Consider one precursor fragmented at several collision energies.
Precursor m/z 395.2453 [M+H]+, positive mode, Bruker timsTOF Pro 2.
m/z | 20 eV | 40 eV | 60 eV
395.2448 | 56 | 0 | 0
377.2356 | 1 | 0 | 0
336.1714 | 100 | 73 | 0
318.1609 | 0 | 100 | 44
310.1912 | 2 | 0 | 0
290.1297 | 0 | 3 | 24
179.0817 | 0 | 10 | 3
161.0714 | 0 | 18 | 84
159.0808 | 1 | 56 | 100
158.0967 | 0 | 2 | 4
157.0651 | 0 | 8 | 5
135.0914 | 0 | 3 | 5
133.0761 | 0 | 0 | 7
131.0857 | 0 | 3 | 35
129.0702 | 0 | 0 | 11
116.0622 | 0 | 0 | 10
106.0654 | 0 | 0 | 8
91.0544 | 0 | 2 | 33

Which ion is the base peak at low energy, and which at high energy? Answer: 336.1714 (C20H22N3O2+) and 159.0808 (C11H11O+), respectively.
{"fragments": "336.1714 C20H22N3O2+; 318.1609 C20H20N3O+; 290.1297 C18H16N3O+; 161.0714 C9H9N2O+; 159.0808 C11H11O+; 131.0857 C10H11+; 129.0702 C10H9+; 91.0544 C7H7+", "formula": "C23H30N4O2", "smiles": "CC(C)NC(=O)c1cnn2c1CC(CNC(=O)c1ccc3c(c1)CCCC3)CC2"}
